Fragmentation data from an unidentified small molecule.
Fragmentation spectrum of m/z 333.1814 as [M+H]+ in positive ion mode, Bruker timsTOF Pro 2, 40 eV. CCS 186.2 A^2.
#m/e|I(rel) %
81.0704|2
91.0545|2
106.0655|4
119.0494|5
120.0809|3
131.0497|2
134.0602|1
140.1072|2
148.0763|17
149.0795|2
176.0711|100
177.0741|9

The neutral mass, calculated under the [M+H]+ assumption, is 333.1814 - 1.0073 = 332.1741 Da.
Of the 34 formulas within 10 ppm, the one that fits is C18H24N2O4 (+1.6 ppm, RDBE 8).
Main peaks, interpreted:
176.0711 C10H10NO2+, loss of C8H15NO2
148.0763 C9H10NO+, loss of C9H15NO3
119.0494 C8H7O+, loss of C10H18N2O3
106.0655 C7H8N+, loss of C11H17NO4
Cleaved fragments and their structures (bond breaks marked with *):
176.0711 *C(C)c1ccc2c(c1)NC(=O)CO2
Assigned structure CC(NC(=O)CC1(O)CCCCC1)c1ccc2c(c1)NC(=O)CO2; molecular formula C18H24N2O4.
